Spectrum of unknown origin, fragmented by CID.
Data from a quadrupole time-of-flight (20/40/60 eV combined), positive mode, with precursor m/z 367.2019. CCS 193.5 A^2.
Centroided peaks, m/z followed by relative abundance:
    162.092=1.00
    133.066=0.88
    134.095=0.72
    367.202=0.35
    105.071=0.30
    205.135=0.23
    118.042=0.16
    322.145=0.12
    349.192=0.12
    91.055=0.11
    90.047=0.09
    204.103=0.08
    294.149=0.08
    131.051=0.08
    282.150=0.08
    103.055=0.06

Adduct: [M+H]+
Neutral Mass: 366.1943
Precursor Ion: C22H27N2O3+
Formula: C22H26N2O3
Groups: amide, benzene ring
Name: N-{[4-(dimethylcarbamoyl)phenyl]methyl}-N-ethyl-3,4-dihydro-1H-2-benzopyran-1-carboxamide
Smiles: CCN(Cc1ccc(C(=O)N(C)C)cc1)C(=O)C1OCCc2ccccc21
